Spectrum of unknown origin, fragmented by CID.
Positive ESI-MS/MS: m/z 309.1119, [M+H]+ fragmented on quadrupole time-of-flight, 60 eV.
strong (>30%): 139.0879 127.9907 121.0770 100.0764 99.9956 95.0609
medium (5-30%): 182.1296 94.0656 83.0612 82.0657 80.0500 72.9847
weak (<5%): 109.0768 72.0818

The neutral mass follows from [M+H]+ as 309.1119 - 1.0073 = 308.1046 Da.
Against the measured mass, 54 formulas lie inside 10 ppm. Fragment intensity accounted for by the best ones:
C10H18FN4O4P -1.1 ppm, 100%
C14H17ClN4O2 +2.0 ppm, 100%
C13H17N4O3P +2.6 ppm, 100%
C12H16N6O2S -3.0 ppm, 100%
C13H17N4O3P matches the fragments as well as C14H17ClN4O2; still, the formula is C14H17ClN4O2 (+2.0 ppm, RDBE 8).
With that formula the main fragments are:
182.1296 C9H16N3O+, loss of C5H2ClNO
139.0879 C7H11N2O+, loss of C7H7ClN2O
127.9907 C5H3ClNO+, loss of C9H15N3O
100.0764 C5H10NO+, loss of C9H8ClN3O; methylene-morpholinium
99.9956 C4H3ClN+, loss of C10H15N3O2
95.0609 C5H7N2+, loss of C9H11ClN2O2
83.0612 C4H7N2+, loss of C10H11ClN2O2
This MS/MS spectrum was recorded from Cc1cnn(CC2CN(C(=O)c3cc(Cl)c[nH]3)CCO2)c1, which has the formula C14H17ClN4O2.
